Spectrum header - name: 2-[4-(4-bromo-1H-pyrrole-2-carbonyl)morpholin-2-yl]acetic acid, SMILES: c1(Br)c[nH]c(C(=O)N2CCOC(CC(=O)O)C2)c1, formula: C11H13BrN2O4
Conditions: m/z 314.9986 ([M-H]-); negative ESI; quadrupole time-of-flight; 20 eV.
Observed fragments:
[143.946,115] = C4H3BrN-, [144.067,22] = C6H10NO3-,
[187.935,520], [212.968,53] = C7H6BrN2O-,
[226.983,161] = C8H8BrN2O-, [230.977,24] = C7H8BrN2O2-,
[252.998,237] = C10H10BrN2O-, [254.978,285] = C9H8BrN2O2-,
[271.009,999] = C10H12BrN2O2-, [314.999,979] = C11H12BrN2O4-
